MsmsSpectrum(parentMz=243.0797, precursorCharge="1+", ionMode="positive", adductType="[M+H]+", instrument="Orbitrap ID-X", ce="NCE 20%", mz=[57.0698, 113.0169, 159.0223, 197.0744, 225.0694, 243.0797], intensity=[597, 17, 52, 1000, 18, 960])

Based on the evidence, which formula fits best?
C10H14N2O3S
SMILES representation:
CC(C)(C)C(=O)Nc1nc(CC(=O)O)cs1
